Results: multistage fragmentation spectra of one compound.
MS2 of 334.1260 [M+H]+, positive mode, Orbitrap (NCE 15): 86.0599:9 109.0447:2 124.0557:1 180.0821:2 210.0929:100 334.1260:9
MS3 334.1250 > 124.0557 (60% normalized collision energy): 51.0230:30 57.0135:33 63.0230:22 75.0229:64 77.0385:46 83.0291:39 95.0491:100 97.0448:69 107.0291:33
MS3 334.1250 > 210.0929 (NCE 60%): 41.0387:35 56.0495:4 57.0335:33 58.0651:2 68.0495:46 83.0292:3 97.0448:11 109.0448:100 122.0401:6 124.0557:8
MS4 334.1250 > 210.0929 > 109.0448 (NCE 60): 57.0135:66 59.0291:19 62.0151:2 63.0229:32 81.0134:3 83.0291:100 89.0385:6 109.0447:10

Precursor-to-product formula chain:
C18H18F2NO3+ -(C11H11FO3)-> C7H7FN+
C18H18F2NO3+ -(C7H5FO)-> C11H13FNO2+ -(C4H7NO2)-> C7H6F+
Molecular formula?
C18H17F2NO3
Assigned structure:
OCC12COC(c3ccc(F)cc3)N1C(c1ccc(F)cc1)OC2
